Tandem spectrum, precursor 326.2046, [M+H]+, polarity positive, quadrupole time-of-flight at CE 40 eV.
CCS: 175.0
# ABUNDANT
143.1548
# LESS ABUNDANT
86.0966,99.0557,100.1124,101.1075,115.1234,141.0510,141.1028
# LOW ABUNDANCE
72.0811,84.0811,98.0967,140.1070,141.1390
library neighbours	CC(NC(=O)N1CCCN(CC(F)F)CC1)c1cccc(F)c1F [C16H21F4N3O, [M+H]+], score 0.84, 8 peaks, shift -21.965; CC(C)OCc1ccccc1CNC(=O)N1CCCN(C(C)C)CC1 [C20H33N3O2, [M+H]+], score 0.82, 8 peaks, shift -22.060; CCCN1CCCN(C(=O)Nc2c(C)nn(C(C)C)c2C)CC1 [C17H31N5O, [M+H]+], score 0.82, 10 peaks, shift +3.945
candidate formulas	C14H26F3N3O2 (-1.2 ppm), C17H25F2N3O (+2.3 ppm), C16H30ClF2NO (-3.3 ppm), C11H27N5O6 (+3.7 ppm), C16H27N3O4 (-8.7 ppm); 19 CHNOPSFCl formulas within 10 ppm
formula	C17H25F2N3O
name	N-(2,2-difluoro-1-phenylethyl)-4-(propan-2-yl)-1,4-diazepane-1-carboxamide
smiles	N1(C(=O)NC(c2ccccc2)C(F)F)CCCN(C(C)C)CC1
